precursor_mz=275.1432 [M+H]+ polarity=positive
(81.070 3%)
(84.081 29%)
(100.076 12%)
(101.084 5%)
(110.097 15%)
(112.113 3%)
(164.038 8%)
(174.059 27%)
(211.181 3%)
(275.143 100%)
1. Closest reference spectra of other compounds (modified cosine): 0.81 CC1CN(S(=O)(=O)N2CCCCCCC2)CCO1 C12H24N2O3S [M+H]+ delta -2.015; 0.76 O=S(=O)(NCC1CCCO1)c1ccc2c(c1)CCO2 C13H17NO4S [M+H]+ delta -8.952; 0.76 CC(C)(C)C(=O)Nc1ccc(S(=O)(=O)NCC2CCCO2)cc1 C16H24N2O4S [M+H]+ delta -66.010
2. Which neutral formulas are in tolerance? C20H18O (+0.6 ppm), C10H16F2N6O (+2.0 ppm), C12H22N2O3S (+3.0 ppm), C9H20F2N2O5 (+6.9 ppm), C12H22F4S (-7.0 ppm); 17 CHNOPSFCl formulas within 10 ppm
3. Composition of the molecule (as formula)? C12H22N2O3S
4. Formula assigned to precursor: C12H23N2O3S+
5. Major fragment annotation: 174.059 C7H12NO2S+, 164.038 C5H10NO3S+, 112.113 C7H14N+, 110.097 C7H12N+, 101.084 C5H11NO+, 100.076 C5H10NO+, 84.081 C5H10N+, 81.070 C6H9+
6. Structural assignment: CC1CN(S(=O)(=O)N2CC3CCCC3C2)CCO1
7. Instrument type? Bruker timsTOF Pro 2
8. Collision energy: 20 eV
9. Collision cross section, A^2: 159.7
